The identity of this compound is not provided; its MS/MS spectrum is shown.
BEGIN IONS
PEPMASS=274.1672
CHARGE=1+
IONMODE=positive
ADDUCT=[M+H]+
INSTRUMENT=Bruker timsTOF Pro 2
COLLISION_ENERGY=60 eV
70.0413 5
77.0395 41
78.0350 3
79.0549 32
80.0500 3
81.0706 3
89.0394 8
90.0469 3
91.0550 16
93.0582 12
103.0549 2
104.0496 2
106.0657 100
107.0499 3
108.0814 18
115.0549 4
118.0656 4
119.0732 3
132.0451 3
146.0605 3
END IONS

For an [M+H]+ ion, the uncharged species has mass 274.1672 - 1.0073 = 273.1599 Da.
We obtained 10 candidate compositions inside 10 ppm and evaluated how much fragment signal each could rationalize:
C11H20FN5O2 -0.7 ppm, 91%
C6H21ClFN9 +2.5 ppm, 51%
C12H24N3O2P -2.5 ppm, 90%
C14H19N5O +3.5 ppm, 98%
C11H23N5OS -8.8 ppm, 89%
Fragments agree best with C14H19N5O, which has 8 rings plus double bonds and a +3.5 ppm error.
Working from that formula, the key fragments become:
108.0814 C7H10N+, loss of C7H10N4O
106.0657 C7H8N+, loss of C7H12N4O
91.0550 C7H7+, loss of C7H13N5O; benzyl/tropylium
79.0549 C6H7+, loss of C8H13N5O
77.0395 C6H5+, loss of C8H15N5O; phenyl
The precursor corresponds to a C14H19N5O species with structure CC(N)C(C)C(=O)Nc1cccc(Cn2cncn2)c1.
Note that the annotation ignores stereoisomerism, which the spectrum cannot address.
